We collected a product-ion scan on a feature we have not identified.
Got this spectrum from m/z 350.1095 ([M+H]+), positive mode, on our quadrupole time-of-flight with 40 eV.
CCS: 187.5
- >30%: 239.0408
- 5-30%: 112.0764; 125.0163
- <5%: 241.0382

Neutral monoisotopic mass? 349.1016
Which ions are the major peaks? 239.0408 C11H12ClN2S+; 125.0163 C5H5N2S+; 112.0764 C6H10NO+
Which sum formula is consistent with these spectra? C17H20ClN3OS
What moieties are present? amide; primary amine; benzene ring; thiazole; aryl chloride
Predicted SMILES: Cc1nc(NC(=O)C2CCC(N)C2)sc1Cc1cccc(Cl)c1
